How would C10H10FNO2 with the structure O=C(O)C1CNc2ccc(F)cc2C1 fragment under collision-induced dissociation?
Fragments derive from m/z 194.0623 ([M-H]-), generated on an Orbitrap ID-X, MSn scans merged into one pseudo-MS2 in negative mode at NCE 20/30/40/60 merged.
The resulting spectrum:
64.019 [6] <C4H2N->
114.035 [16] <C8H4N->
128.050 [6] <C9H6N->
134.041 [100] <C8H5FN->
147.049 [11] <C9H6FN->
148.057 [67] <C9H7FN->
150.072 [18] <C9H9FN->
194.062 [20] <C10H9FNO2->
